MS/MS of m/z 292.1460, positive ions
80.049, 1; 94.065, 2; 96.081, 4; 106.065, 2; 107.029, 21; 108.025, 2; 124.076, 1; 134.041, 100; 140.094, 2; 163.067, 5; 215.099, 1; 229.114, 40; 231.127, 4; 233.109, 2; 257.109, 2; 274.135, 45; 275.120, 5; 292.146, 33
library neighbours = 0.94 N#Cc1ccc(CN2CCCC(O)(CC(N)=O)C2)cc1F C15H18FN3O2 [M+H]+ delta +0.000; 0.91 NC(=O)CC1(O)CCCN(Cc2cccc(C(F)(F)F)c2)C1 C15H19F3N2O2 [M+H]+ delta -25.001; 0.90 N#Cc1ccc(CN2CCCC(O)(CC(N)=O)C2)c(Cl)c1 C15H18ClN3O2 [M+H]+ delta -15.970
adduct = [M+H]+
neutral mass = 291.1383
formula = C15H18FN3O2
fragments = 274.135 C15H17FN3O+, 229.114 C14H14FN2+, 163.067 C9H8FN2+, 134.041 C8H5FN+, 107.029 C7H4F+
smiles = N#Cc1ccc(CN2CCCC(O)(CC(N)=O)C2)c(F)c1
instrument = Bruker timsTOF Pro 2
collision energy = 20/40/60 eV combined
ccs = 167.4
